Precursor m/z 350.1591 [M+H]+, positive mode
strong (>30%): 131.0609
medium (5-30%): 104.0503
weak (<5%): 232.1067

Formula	C17H18F3N5
Fragments	131.0609 C8H7N2+; 104.0503 C7H6N+
Rdbe	10
Groups	secondary amine, pyridine, imidazole, pyrazole, trifluoromethyl
Smiles	FC(F)(F)c1cn2c(n1)CCC(CNCc1cnn3ccccc13)C2
Instrument	Bruker timsTOF Pro 2
Collision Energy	40 eV
Ccs	168.9
